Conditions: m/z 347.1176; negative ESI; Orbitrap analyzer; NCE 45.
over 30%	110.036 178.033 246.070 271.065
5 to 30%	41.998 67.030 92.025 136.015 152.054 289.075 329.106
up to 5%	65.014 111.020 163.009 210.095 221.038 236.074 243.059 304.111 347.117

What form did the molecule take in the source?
[M-H]-
Theoretical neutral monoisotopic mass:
348.1256
Possible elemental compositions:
C16H20N4O3S (-2.1 ppm), C16H23ClF2N2S (+2.9 ppm), C14H25ClF3O2P (+4.6 ppm), C13H22Cl2N6O (+4.8 ppm); 45 CHNOPSFCl formulas within 5 ppm
Molecular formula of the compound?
C16H20N4O3S
Major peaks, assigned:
289.075 C13H13N4O2S-; 271.065 C13H11N4OS-; 246.070 C12H12N3OS-; 178.033 C9H8NOS-; 152.054 C8H10NS-; 110.036 C4H4N3O-; 67.030 C3H3N2-; 41.998 CNO-
Canonical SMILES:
CC1(C)Cc2c(sc(NC(=O)c3ccn[nH]3)c2C(N)=O)C(C)(C)O1
